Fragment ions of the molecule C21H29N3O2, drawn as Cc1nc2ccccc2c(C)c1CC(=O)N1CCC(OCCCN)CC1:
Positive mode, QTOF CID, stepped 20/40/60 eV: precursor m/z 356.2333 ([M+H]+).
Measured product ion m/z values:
84.0811   3 [C5H10N+]
170.0974   58 [C12H12N+]
172.1108   3 [C12H14N+]
198.0922   33 [C13H12NO+]
263.1548   2 [C18H19N2+]
281.1650   2 [C18H21N2O+]
338.2239   13 [C21H28N3O+]
356.2331   100 [C21H30N3O2+]
